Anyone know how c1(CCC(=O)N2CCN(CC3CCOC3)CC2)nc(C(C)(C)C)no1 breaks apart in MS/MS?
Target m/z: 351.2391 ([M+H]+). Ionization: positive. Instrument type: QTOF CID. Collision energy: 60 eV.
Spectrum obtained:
abundant (over 30%): m/z 182.118 [C10H16NO2+] / 171.150 [C9H19N2O+] / 127.087 [C6H11N2O+] / 126.056 / 124.077 [C7H10NO+] / 99.092 [C5H11N2+] / 97.077 [C5H9N2+] / 84.068 [C4H8N2+]
less abundant (5 to 30%): m/z 225.160 [C12H21N2O2+] / 153.103 [C8H13N2O+] / 128.107 [C7H14NO+] / 123.093 [C7H11N2+] / 98.061 [C5H8NO+] / 83.050 [C5H7O+] / 82.066 [C5H8N+] / 70.065 [C4H8N+]
